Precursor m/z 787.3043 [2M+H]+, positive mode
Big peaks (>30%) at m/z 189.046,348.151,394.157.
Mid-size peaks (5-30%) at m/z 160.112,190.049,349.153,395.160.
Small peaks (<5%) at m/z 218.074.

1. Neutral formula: C22H20FN3O3
2. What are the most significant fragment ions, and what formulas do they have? 394.157 C22H21FN3O3+; 348.151 C21H19FN3O+; 189.046 C10H6FN2O+
3. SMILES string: O=C(c1ccc(-n2cccn2)c(F)c1)N1CCC(C(=O)O)(c2ccccc2)CC1
4. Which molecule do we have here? 1-[3-fluoro-4-(1H-pyrazol-1-yl)benzoyl]-4-phenylpiperidine-4-carboxylic acid
5. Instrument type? Bruker timsTOF Pro 2
6. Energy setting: 60 eV
7. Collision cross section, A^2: 271.0
